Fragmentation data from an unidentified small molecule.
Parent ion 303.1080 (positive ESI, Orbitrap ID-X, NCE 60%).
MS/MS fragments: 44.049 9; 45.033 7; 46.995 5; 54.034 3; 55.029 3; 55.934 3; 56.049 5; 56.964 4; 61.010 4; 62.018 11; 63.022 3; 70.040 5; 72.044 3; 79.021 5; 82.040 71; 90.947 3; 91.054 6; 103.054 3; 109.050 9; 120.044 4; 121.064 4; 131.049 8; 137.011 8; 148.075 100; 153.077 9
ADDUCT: [M+H]+
NEUTRAL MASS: 302.1015
DIAGNOSTIC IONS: 91.054 = benzyl/tropylium
FORMULA: C14H14N4O4
RDBE: 10
GROUPS: carboxylic acid, amide, benzene ring
SMILES: O=C(O)C1c2ccccc2OCCN1C(=O)Cn1nccn1
